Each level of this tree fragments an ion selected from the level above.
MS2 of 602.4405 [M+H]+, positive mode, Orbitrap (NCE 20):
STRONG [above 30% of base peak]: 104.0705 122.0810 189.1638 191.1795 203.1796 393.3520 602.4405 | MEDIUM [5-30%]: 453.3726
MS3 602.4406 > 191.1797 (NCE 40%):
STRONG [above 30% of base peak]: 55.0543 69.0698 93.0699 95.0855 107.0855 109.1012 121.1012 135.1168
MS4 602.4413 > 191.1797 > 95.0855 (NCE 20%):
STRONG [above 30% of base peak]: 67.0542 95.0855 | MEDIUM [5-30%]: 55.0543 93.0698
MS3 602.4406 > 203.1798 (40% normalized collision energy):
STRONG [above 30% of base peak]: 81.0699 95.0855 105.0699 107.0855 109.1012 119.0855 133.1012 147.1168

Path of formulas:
C36H60NO6+ -(C22H37NO6)-> C14H23+ -(C7H12)-> C7H11+
C36H60NO6+ -(C21H37NO6)-> C15H23+
{"formula": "C36H59NO6", "smiles": "C=C(C)C1CCC2(C(=O)OCC(N)(CO)CO)CCC3(C)C(CCC4C5(C)CCC(OC(C)=O)C(C)(C)C5CCC43C)C12"}
